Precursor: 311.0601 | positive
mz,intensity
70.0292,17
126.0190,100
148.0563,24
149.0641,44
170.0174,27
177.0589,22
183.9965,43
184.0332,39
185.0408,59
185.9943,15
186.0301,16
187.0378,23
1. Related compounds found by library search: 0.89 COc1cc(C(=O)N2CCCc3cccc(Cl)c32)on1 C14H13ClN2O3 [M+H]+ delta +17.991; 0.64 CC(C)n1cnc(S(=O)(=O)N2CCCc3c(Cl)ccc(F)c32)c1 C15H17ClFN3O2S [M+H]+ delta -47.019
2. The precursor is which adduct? [M+H]+
3. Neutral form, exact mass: 310.0520
4. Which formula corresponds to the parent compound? C14H12ClFN2O3
5. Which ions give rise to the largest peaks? 183.9965 C8H4ClFNO+; 149.0641 C9H8FN+; 126.0190 C5H4NO3+
6. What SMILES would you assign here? COc1cc(C(=O)N2CCCc3cc(Cl)cc(F)c32)on1
7. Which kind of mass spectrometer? Bruker timsTOF Pro 2
8. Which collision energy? 40 eV
9. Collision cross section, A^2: 164.6
